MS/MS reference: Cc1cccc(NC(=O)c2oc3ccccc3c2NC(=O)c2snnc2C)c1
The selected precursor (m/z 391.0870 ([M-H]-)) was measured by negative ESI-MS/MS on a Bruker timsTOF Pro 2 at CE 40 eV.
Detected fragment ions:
Tall, >30% | 70.9974 102.0355 [C7H4N-] 158.0249 [C9H4NO2-] 287.0835 288.0905 303.1150
Medium, 5-30% | 117.0343 [C8H5O-] 144.0818 170.0611 198.0438 202.0342 213.0679 230.0286 291.0778 [C17H11N2O3-]
Short, <5% | 118.0293 [C7H4NO-] 142.0658 143.0511 168.0454 187.0220 301.0988
CCS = 192.9
